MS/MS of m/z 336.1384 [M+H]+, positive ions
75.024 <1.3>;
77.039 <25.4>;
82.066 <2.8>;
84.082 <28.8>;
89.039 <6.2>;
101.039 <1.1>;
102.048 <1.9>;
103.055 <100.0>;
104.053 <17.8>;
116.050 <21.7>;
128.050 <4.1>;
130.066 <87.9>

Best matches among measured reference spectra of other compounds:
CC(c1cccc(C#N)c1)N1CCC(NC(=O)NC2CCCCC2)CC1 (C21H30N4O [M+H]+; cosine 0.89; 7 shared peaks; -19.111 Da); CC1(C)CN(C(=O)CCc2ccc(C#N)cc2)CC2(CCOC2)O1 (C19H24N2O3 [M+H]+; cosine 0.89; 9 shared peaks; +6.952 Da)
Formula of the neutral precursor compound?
C16H21N3O3S
Class-specific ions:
84.082 = tetrahydropyridinium (piperidine type), 77.039 = phenyl
What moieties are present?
amide, nitrile, sulfonamide, benzene ring, piperidine
Best-matching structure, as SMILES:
c1cc(CCC(=O)N2CCC(NS(C)(=O)=O)CC2)ccc1C#N
Instrument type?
Bruker timsTOF Pro 2
Collision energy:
60 eV
CCS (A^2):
180.5
